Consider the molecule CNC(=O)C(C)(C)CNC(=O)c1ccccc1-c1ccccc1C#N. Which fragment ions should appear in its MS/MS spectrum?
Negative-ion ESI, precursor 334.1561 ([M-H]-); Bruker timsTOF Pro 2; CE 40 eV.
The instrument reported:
Strong, above 30% of base peak: 194.0609 [C13H8NO-]. Medium, 5-30%: 100.0762 [C5H10NO-],259.1246 [C18H15N2-]. Weak, below 5%: 205.0526 [C14H7NO-].
